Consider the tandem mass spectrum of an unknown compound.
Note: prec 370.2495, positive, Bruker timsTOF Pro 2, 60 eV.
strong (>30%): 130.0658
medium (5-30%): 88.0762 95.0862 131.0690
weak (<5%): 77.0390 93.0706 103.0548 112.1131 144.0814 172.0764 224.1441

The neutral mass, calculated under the [M+H]+ assumption, is 370.2495 - 1.0073 = 369.2422 Da.
Candidates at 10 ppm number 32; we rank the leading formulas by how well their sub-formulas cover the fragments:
C22H31N3O2 +1.6 ppm, 100%
C15H28FN9O +5.8 ppm, 94%
C18H27N9 +8.9 ppm, 89%
C27H31N -9.3 ppm, 89%
Result: C22H31N3O2 explains the most MS/MS signal at +1.6 ppm, RDBE 9.
Key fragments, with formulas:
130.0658 C9H8N+, loss of C13H24N2O2; indolylmethyl (quinolinium)
112.1131 C7H14N+, loss of C15H18N2O2
95.0862 C7H11+, loss of C15H21N3O2
88.0762 C4H10NO+, loss of C18H22N2O
Assigned: 3-(1H-indol-3-yl)-N-{[1-(morpholin-4-yl)cyclohexyl]methyl}propanamide / C22H31N3O2 / C(NC(=O)CCc1c[nH]c2ccccc12)C1(N2CCOCC2)CCCCC1
